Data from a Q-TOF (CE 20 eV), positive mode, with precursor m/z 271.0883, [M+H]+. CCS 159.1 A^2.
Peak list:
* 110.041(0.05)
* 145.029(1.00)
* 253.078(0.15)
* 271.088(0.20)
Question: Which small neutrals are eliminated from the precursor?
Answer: H2O (water) to 253.078
Question: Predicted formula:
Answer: C15H11FN2O2
Question: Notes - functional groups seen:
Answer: amide; benzene ring; pyridine; furan; aryl fluoride
Question: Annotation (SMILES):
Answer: c1ccnc(CNC(=O)c2coc3ccccc23)c1F
